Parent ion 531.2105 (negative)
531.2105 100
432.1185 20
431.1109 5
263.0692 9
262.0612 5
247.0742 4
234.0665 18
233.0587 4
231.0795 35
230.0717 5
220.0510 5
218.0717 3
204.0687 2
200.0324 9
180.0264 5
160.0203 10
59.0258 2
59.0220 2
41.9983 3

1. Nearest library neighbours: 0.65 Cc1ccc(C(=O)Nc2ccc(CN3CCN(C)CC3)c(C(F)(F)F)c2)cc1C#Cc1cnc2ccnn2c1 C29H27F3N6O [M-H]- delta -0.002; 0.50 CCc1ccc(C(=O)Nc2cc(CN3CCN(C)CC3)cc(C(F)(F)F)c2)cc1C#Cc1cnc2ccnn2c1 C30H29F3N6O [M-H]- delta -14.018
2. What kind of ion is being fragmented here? [M-H]-
3. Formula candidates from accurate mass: C27H39Cl2FO5 (+3.6 ppm), C16H34F5N6O6P (-3.7 ppm), C29H27F3N6O (-3.9 ppm); 207 CHNOPSFCl formulas within 5 ppm
4. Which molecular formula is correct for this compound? C29H27F3N6O
5. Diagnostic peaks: 41.9983 = cyanate
6. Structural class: Benzenoids > Benzene and substituted derivatives > Anilides
7. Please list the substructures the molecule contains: amide, tertiary amine, benzene ring, piperazine, imidazole, trifluoromethyl, alkyne
8. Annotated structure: Cc1ccc(C(=O)Nc2ccc(CN3CCN(C)CC3)c(C(F)(F)F)c2)cc1C#Cc1cnc2cccnn12
9. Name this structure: Ponatinib
10. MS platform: Orbitrap ID-X, MSn scans merged into one pseudo-MS2
11. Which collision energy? NCE 20/40/45/60 merged
